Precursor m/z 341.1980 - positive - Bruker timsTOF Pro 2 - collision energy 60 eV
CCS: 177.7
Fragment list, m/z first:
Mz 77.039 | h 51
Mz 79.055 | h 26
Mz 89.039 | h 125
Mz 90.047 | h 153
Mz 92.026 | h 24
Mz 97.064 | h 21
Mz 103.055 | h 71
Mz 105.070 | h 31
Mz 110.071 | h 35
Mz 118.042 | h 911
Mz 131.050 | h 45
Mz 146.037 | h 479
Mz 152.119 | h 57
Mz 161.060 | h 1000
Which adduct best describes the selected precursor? [M+H]+. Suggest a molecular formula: C19H24N4O2. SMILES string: C(NCCc1nnc2n1CCCCC2)c1cc2cccc(OC)c2o1.
